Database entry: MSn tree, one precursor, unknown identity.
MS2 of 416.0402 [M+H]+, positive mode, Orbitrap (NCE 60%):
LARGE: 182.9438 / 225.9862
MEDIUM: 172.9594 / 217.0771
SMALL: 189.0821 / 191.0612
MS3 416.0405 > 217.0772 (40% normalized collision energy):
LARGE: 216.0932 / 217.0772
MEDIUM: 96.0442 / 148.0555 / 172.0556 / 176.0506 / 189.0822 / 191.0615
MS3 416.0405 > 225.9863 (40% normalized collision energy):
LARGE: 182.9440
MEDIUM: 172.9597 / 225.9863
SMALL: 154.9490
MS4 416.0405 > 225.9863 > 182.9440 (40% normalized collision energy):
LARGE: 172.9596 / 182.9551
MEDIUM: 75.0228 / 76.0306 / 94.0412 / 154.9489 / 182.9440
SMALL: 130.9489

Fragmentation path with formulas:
C19H16BrFN3O2+ -(C7H6BrNO)-> C12H10FN2O+
C19H16BrFN3O2+ -(C10H7FN2O)-> C9H9BrNO+ -(C2H5N)-> C7H4BrO+
formula: C19H15BrFN3O2
smiles: O=C(NCCn1nc(-c2ccc(F)cc2)ccc1=O)c1cccc(Br)c1
